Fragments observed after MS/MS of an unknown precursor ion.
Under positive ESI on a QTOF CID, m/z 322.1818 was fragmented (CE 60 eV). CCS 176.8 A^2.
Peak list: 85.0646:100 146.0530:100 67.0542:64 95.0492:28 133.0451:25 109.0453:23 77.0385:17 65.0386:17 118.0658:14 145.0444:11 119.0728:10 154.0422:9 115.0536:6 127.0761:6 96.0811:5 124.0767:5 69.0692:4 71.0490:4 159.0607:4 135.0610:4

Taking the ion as [M+H]+, the neutral mass is 322.1818 - 1.0073 = 321.1745 Da.
Taking C18H24FNO3 from the 23 candidates at 10 ppm (+1.6 ppm error, RDBE 7).
Explaining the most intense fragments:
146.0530 C10H7F+, loss of C8H18NO3
133.0451 C9H6F+, loss of C9H19NO3
109.0453 C7H6F+, loss of C11H19NO3; fluorobenzyl
95.0492 C6H7O+, loss of C12H18FNO2
85.0646 C5H9O+, loss of C13H16FNO2
77.0385 C6H5+, loss of C12H20FNO3; phenyl
67.0542 C5H7+, loss of C13H18FNO3
Fragmentation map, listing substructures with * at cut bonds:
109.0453 *C(*)c1ccc(F)cc1
95.0492 *CCC1(C(*)=O)CC1
77.0385 *c1ccc(*)cc1
67.0542 *CCC1(*)CC1
Best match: N-{[(2R,3S)-2-(4-fluorophenyl)oxolan-3-yl]methyl}-1-(2-methoxyethyl)cyclopropane-1-carboxamide (C18H24FNO3), SMILES COCCC1(C(=O)NCC2CCOC2c2ccc(F)cc2)CC1
